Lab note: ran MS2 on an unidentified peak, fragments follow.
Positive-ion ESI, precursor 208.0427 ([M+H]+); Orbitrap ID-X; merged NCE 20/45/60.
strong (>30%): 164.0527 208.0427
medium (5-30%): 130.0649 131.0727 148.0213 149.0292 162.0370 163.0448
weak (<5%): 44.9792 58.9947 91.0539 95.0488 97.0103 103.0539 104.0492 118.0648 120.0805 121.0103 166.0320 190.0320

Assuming [M+H]+, what neutral mass results? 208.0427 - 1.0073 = 207.0354 Da.
Got 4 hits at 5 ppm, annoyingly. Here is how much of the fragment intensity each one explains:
C10H9NO2S +0.1 ppm, 100%
C4H8F3NO5 -0.2 ppm, 15%
C8H3F2N5 -1.1 ppm, 0%
C5H10ClN5S +4.2 ppm, 7%
Evidence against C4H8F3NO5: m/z 164.0527 is matched only by C9H10NS+ from C10H9NO2S.
Since C10H9NO2S explains more fragment intensity than any rival, it was chosen (+0.1 ppm, RDBE 7).
Key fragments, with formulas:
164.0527 C9H10NS+, loss of carbon dioxide (CO2)
163.0448 C9H9NS+, loss of CHO2
162.0370 C9H8NS+, loss of formic acid (or H2O + CO) (CH2O2)
149.0292 C8H7NS+, loss of C2H3O2
148.0213 C8H6NS+, loss of C2H4O2
Assigned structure Cc1ccnc2sc(C(=O)O)c(C)c12; molecular formula C10H9NO2S.
